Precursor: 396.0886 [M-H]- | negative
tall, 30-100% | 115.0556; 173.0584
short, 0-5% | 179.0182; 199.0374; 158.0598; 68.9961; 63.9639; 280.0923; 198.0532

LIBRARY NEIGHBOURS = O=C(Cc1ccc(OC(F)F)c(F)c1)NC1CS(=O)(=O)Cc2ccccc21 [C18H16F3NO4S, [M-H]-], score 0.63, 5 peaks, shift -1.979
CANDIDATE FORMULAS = C19H18F3NO3S (-0.2 ppm), C18H21Cl2N3O3 (-0.3 ppm), C13H17F6NO6 (-0.3 ppm); 177 CHNOPSFCl formulas within 10 ppm
FORMULA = C19H18F3NO3S
FRAGMENTS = 173.0584 C9H8F3-; 115.0556 C9H7-
NAME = N-(2,2-dioxo-3,4-dihydro-1H-2lambda6-benzothiopyran-4-yl)-2-[3-(2,2,2-trifluoroethyl)phenyl]acetamide
SMILES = O=C(Cc1cccc(CC(F)(F)F)c1)NC1CS(=O)(=O)Cc2ccccc21
INSTRUMENT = Bruker timsTOF Pro 2
COLLISION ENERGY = 60 eV
CCS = 190.1
